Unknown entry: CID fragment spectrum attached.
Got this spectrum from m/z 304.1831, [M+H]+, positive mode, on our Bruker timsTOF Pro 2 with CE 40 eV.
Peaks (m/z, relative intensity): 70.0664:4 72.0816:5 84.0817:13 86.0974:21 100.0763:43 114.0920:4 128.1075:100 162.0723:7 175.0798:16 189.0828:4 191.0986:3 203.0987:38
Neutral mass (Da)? 303.1747
Identify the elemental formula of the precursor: C17H23FN3O+
Peak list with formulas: 203.0987 C12H12FN2+, 189.0828 C11H10FN2+, 162.0723 C10H9FN+, 128.1075 C7H14NO+, 100.0763 C5H10NO+, 86.0974 C5H12N+, 84.0817 C5H10N+, 72.0816 C4H10N+
Formula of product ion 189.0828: C11H10FN2+
Product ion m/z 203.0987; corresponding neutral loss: C5H11NO
Based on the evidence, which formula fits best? C17H22FN3O
Calc. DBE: 8
Moieties: tertiary amine, aniline nitrogen, benzene ring, pyridine, aryl fluoride
Predicted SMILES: Cc1cc(NCCN2CCCOCC2)c2cc(F)ccc2n1
